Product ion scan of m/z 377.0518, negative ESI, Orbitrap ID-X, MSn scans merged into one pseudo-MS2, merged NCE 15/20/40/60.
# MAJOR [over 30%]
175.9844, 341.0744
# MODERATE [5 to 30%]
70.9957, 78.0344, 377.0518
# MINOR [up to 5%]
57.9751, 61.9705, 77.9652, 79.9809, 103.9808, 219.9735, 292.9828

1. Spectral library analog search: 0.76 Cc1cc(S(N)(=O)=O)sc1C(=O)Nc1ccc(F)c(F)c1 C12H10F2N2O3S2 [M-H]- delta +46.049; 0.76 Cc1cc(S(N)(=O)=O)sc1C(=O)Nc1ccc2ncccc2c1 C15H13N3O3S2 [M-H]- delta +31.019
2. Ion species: [M+Cl]-
3. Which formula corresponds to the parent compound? C13H18N4O3S2
4. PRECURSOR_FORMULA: C13H18ClN4O3S2-
5. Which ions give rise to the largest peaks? 341.0744 C13H17N4O3S2-; 175.9844 C5H6NO2S2-; 78.0344 C5H4N-
6. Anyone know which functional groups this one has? amide; sulfonamide; thiophene; imidazole
7. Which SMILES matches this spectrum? Cc1cc(S(N)(=O)=O)sc1C(=O)NCCCn1ccnc1C
